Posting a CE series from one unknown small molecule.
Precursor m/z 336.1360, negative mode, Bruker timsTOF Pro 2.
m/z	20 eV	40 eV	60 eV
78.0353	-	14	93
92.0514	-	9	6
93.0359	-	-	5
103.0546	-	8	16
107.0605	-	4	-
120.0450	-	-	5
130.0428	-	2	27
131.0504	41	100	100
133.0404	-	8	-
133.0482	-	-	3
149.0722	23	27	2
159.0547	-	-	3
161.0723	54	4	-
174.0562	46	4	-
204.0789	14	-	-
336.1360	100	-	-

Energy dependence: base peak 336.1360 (C19H18N3O3-) at low CE -> 131.0504 (C9H7O-) at high CE.
- Determine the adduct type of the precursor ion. [M-H]-
- Molecular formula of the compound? C19H19N3O3
- Compound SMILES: O=C(CCNC(=O)C1=Cc2ccccc2OC1)NCc1ccncc1
- So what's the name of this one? 3-[(2H-chromen-3-yl)formamido]-N-[(pyridin-4-yl)methyl]propanamide
